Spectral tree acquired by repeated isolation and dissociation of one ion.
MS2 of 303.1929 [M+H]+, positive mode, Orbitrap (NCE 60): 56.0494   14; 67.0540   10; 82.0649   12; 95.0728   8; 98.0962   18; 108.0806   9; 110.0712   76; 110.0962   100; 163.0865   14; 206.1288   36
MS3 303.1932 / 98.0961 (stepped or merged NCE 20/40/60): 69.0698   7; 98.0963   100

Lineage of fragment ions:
C15H23N6O+, minus C9H11N5O gives C6H12N+
formula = C15H22N6O
smiles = Cc1nnc(CN2CCC(COc3ncccn3)CC2)n1C
